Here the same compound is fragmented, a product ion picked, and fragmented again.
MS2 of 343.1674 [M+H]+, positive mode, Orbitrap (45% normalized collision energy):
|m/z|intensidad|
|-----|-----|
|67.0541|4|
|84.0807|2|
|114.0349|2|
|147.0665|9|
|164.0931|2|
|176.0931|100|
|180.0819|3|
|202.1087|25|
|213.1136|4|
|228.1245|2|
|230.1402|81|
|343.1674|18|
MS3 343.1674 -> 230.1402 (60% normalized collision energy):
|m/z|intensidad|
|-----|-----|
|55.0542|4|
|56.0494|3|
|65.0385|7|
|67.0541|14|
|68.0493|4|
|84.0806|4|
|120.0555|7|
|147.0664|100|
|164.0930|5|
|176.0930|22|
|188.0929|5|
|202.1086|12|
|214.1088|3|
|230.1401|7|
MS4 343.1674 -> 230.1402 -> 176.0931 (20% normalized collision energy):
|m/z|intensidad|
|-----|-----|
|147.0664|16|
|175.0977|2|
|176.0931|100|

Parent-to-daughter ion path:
C17H20FN6O+ -(C5H4FNO)-> C12H16N5+ -(C4H6)-> C8H10N5+
FORMULA: C17H19FN6O
SMILES: Fc1ccc(OCC2CCN(c3nc(C)nc4c3cnn4C)C2)nc1
